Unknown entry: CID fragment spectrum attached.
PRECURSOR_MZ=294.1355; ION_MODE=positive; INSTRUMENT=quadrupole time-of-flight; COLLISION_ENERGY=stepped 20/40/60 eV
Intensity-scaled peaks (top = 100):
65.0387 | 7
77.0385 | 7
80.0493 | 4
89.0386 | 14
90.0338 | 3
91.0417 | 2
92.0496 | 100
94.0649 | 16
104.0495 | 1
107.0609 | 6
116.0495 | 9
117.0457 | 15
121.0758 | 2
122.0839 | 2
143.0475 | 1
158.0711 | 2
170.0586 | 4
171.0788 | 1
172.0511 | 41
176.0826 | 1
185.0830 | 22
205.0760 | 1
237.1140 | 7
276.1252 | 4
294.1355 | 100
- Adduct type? [M+H]+
- What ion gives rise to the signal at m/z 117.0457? C7H5N2+
- State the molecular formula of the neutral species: C16H15N5O
- how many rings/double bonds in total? 12
- Substructures: amide, benzene ring, pyridine
- Translate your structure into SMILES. CN(Cc1cccnc1)C(=O)c1cnn(-c2ccccc2)n1
